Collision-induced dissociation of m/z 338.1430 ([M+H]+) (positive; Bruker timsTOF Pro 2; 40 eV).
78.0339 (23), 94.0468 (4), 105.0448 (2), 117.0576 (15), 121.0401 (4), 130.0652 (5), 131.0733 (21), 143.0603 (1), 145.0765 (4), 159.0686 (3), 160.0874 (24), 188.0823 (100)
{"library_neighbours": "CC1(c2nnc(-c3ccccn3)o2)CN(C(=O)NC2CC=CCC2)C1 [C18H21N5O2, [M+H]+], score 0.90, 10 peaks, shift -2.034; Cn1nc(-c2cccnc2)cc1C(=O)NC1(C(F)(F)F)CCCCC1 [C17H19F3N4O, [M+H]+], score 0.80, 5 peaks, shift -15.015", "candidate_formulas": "C14H24FNO5S (-0.6 ppm), C15H17F2N5O2 (+2.1 ppm), C18H24FNS2 (+6.8 ppm), C9H22ClF2N5O4 (+8.6 ppm), C13H16F5N5 (+9.3 ppm); 51 CHNOPSFCl formulas within 10 ppm", "formula": "C15H17F2N5O2", "groups": "amide; tertiary amine; pyridine", "smiles": "o1c(-c2ccccn2)nnc1C1(C)CN(CC(=O)NCC(F)F)C1"}
